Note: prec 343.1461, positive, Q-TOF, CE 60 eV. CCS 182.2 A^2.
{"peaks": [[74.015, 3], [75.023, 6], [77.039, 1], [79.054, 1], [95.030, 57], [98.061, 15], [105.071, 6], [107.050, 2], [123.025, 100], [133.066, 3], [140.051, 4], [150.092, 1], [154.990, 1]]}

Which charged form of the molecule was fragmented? [M+H]+. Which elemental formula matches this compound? C19H19FN2O3. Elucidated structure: O=C(NCCC(=O)N1CCOc2ccccc2C1)c1cccc(F)c1.
